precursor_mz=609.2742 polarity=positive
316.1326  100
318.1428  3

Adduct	[2M+Na]+
Formula	C16H20FNO3
Instrument	Bruker timsTOF Pro 2
Collision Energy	60 eV
Ccs	241.7
